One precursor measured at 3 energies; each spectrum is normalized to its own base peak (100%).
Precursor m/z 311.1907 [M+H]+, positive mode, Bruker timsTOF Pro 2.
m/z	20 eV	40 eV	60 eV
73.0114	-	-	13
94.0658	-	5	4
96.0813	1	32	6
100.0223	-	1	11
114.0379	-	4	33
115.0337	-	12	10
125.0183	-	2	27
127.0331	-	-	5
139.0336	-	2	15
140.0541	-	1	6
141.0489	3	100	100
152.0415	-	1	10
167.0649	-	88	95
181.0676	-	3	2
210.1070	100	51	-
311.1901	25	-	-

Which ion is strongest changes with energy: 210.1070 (C10H16N3S+) at the low end, 141.0489 (C6H9N2S+) at the high end.
1. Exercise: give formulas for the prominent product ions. 210.1070 C10H16N3S+; 167.0649 C8H11N2S+; 152.0415 C7H8N2S+; 141.0489 C6H9N2S+; 139.0336 C6H7N2S+; 125.0183 C5H5N2S+; 115.0337 C4H7N2S+; 100.0223 C4H6NS+
2. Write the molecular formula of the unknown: C15H26N4OS
3. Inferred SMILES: CCN(CC)C(=O)C(C)N1CCN(c2nc(C)cs2)CC1
